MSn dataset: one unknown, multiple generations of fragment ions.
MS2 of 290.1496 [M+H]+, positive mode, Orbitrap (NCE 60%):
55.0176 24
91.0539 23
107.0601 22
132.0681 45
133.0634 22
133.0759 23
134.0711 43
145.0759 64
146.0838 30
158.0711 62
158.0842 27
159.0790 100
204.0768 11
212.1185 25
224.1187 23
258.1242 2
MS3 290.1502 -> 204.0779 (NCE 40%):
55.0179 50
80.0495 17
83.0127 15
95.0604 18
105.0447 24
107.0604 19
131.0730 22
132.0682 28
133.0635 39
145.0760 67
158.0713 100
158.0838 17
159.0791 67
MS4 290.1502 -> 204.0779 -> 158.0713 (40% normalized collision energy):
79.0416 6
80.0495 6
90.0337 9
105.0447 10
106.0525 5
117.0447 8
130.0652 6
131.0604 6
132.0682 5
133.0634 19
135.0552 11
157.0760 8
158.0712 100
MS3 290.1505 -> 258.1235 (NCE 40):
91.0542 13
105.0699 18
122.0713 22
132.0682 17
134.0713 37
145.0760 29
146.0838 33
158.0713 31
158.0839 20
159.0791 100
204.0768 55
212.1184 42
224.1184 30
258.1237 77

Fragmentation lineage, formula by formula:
C15H20N3O3+ -(C5H10O)-> C10H10N3O2+ -(CH2O2)-> C9H8N3+
C15H20N3O3+ -(CH4O)-> C14H16N3O2+
Neutral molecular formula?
C15H19N3O3
Structure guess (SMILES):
COC1C2CC3CN(c4ncc(C)cc4[N+](=O)[O-])C1C3C2
